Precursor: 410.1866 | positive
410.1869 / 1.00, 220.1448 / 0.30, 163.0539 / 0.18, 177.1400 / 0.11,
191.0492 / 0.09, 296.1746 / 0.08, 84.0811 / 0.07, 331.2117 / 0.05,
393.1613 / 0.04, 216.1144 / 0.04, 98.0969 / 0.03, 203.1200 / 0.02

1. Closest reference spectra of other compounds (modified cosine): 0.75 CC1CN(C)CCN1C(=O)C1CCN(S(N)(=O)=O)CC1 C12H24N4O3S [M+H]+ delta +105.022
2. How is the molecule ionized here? [M+H]+
3. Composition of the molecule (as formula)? C18H27N5O4S
4. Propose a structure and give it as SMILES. NC(=O)c1ccc(N2CCCCC2)c(NC(=O)C2CCN(S(N)(=O)=O)CC2)c1
5. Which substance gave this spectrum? N-[5-carbamoyl-2-(piperidin-1-yl)phenyl]-1-sulfamoylpiperidine-4-carboxamide
6. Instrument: Bruker timsTOF Pro 2
7. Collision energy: stepped 20/40/60 eV
8. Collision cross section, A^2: 194.3
